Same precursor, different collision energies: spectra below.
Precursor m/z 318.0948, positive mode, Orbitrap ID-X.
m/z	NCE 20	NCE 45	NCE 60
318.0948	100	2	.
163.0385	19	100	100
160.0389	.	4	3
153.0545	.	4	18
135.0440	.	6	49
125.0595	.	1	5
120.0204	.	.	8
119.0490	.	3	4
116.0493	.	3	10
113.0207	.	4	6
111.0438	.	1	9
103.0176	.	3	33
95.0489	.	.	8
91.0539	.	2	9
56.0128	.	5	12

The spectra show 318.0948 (C14H15F3NO4+) as the strongest signal at low energy, with 163.0385 (C9H7O3+) taking its place at high energy.
{"adduct": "[M+H]+", "fragments": "163.0385 C9H7O3+; 135.0440 C8H7O2+; 116.0493 C8H6N+; 103.0176 C7H3O+; 56.0128 C2H2NO+", "formula": "C14H14F3NO4", "smiles": "COC(=O)c1ccc(C(=O)N2CC(OCC(F)(F)F)C2)cc1"}
